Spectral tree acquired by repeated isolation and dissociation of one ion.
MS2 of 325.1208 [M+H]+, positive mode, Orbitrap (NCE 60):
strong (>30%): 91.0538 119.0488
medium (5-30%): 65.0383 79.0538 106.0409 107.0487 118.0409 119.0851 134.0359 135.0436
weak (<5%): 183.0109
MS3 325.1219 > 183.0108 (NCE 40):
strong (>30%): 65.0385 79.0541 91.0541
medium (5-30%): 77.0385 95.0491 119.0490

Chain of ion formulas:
C15H21N2O4S+ -(C7H14N2O)-> C8H7O3S+
Which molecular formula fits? C15H20N2O4S
Best-matching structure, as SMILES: Cc1ccc(S(=O)(=O)N2CCOCC2)cc1C(=O)NC1CC1
